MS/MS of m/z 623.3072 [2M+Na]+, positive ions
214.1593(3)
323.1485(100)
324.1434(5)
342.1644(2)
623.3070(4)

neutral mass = 300.1586
formula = C16H20N4O2
groups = amide, primary amine, pyrrolidine, furan, pyrazole
smiles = Cn1cc(-c2ccoc2C(=O)N2CC3CCCC3(N)C2)cn1
instrument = Bruker timsTOF Pro 2
collision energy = 20 eV
ccs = 205.2
